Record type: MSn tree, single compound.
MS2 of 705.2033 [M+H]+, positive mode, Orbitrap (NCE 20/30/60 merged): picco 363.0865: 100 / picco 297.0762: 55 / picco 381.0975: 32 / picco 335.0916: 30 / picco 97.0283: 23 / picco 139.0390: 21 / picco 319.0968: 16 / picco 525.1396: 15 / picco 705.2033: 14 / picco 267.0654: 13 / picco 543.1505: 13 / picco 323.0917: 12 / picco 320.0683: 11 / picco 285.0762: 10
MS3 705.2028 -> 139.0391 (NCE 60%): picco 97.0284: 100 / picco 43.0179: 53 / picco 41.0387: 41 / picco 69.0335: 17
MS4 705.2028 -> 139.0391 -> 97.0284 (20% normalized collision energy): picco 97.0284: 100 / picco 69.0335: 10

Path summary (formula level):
C33H37O17+ -(C26H30O14)-> C7H7O3+ -(C2H2O)-> C5H5O2+
1. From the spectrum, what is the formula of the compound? C33H36O17
2. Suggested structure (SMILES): COc1c(C2OCC(OC(C)=O)C(OC(C)=O)C2OC(C)=O)c(O)cc2oc(-c3ccc(OC4OC(CO)C(O)C(O)C4O)cc3)cc(=O)c12
